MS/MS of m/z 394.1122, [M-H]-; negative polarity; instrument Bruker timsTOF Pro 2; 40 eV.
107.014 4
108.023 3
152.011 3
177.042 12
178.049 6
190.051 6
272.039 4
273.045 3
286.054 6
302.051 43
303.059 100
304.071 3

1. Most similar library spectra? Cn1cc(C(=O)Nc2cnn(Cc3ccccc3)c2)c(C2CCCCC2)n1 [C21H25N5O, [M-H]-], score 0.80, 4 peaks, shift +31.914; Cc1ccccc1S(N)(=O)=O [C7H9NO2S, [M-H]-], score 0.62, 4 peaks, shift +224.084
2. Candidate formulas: C12H26ClNO11 (+0.1 ppm), C22H21NO4S (+0.9 ppm), C19H22FNO5S (-2.0 ppm), C16H24Cl2F5N (-2.8 ppm), C17H21F4NO3S (+4.2 ppm); 145 CHNOPSFCl formulas within 10 ppm
3. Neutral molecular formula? C22H21NO4S
4. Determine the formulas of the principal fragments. 302.051 C15H12NO4S-; 178.049 C9H8NO3-; 177.042 C9H7NO3-
5. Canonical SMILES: O=C(c1cc(OCc2ccccc2)ccc1O)N1CCOC(c2ccsc2)C1
